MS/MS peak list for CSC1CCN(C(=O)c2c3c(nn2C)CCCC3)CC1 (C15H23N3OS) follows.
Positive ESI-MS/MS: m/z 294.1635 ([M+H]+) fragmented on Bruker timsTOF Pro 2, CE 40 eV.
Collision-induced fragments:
294.1648;36.5 [C15H24N3OS+]|246.1605;4.5 [C14H20N3O+]|206.1293;4.3 [C11H16N3O+]|178.1344;7.4 [C10H16N3+]|163.0871;100.0 [C9H11N2O+]|158.0639;8.0 [C7H12NOS+]|150.1155;11.9|149.1081;15.3|149.0718;6.5 [C8H9N2O+]|136.0998;11.0 [C8H12N2+]|135.0922;11.8 [C8H11N2+]|130.0689;38.2 [C6H12NS+]|130.0324;19.4 [C5H8NOS+]|115.0577;6.9 [C6H11S+]|110.0605;12.3 [C6H8NO+]|82.0652;3.5 [C5H8N+]
Collision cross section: 173.5
